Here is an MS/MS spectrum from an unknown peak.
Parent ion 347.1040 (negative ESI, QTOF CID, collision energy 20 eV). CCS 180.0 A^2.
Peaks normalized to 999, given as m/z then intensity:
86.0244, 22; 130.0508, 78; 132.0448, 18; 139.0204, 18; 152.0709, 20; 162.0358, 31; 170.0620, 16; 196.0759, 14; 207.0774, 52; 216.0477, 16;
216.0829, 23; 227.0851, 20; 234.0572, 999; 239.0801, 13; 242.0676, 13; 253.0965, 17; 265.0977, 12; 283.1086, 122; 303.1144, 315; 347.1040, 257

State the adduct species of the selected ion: [M-H]-
Enter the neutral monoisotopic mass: 348.1121
Give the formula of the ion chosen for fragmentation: C17H16FN2O5-
Which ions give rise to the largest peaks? 303.1144 C16H16FN2O3-; 283.1086 C16H15N2O3-; 207.0774 C10H11N2O3-; 162.0358 C9H5FNO-; 130.0508 C5H8NO3-
m/z 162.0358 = C9H5FNO-
Which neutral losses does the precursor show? CO2 (carbon dioxide) to 303.1144
Elemental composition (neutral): C17H17FN2O5
What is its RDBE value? 10
What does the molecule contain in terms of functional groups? carboxylic acid, amide, benzene ring, morpholine, aryl fluoride
Tentative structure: O=C(O)C1COCCN1C(=O)CCc1ncc(-c2ccccc2F)o1
